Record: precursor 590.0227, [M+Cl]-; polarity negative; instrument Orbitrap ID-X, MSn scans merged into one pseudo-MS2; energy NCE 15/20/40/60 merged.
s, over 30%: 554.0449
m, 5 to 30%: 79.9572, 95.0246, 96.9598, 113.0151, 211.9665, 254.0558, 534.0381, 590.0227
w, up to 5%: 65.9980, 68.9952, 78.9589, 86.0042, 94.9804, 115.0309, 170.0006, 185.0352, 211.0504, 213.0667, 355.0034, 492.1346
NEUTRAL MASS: 555.0551
PRECURSOR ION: C22H17Cl3F6N3O3-
FRAGMENTS: 95.0246 C4H3N2O-; 68.9952 CF3-; 65.9980 C3NO-
FORMULA: C22H17Cl2F6N3O3
RDBE: 12
CLASS: Benzenoids > Benzene and substituted derivatives > Benzoic acids and derivatives
GROUPS: amide; benzene ring; trifluoromethyl; aryl chloride
SMILES: Cc1cc(C2=NOC(c3cc(Cl)cc(Cl)c3)(C(F)(F)F)C2)ccc1C(=O)NCC(=O)NCC(F)(F)F
NAME: Fluralaner
